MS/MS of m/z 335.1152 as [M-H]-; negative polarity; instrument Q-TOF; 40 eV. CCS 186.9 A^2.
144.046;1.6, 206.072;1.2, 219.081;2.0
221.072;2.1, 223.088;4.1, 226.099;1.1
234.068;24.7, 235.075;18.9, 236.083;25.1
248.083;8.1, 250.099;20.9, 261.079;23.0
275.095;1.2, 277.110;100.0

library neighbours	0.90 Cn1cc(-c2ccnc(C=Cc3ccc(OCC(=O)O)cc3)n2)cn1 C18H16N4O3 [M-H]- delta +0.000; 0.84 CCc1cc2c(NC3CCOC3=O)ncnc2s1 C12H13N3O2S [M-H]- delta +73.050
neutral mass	336.1222
candidate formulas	C18H16N4O3 (+0.7 ppm), C14H25Cl2F3O (-2.9 ppm), C13H22FN2O5P (-7.6 ppm), C18H21FO3S (+8.7 ppm); 68 CHNOPSFCl formulas within 10 ppm
formula	C18H16N4O3
precursor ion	C18H15N4O3-
fragments	277.110 C16H13N4O-, 261.079 C15H9N4O-, 248.083 C15H10N3O-
smiles	Cn1cc(-c2ccnc(C=Cc3cccc(OCC(=O)O)c3)n2)cn1
